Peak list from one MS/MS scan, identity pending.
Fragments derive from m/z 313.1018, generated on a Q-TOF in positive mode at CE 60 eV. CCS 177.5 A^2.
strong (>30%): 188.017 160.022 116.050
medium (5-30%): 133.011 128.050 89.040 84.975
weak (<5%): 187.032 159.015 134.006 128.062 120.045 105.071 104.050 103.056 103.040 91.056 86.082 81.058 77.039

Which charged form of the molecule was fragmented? [M+H-NH3]+
Which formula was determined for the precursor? C17H17N2O2S+
Dominant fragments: 188.017 C10H6NOS+, 160.022 C9H6NS+, 159.015 C9H5NS+, 116.050 C8H6N+, 89.040 C7H5+
Q: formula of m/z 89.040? C7H5+
m/z 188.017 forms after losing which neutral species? C7H11NO
Structurally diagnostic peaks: 77.039 = phenyl
From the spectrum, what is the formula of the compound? C17H19N3O2S
How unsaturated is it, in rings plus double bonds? 10
What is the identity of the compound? N-(1-carbamoylcyclohexyl)-2-phenyl-1,3-thiazole-4-carboxamide
Can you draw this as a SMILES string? NC(=O)C1(NC(=O)c2csc(-c3ccccc3)n2)CCCCC1
